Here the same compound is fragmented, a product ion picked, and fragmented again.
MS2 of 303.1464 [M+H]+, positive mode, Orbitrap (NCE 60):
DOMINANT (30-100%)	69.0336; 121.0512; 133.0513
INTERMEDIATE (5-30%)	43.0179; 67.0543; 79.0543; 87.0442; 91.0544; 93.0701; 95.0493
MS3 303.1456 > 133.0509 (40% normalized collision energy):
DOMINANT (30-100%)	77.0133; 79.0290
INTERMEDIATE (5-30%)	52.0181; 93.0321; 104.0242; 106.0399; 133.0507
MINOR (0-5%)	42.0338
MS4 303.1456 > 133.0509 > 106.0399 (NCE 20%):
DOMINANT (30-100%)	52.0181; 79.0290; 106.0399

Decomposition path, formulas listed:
C15H19N4O3+ -(C9H14O3)-> C6H5N4+ -(CHN)-> C5H4N3+
Molecular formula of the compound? C15H18N4O3. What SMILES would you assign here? n1cncc(C#N)c1N1CCC(C2CCC(C(=O)O)O2)CC1.
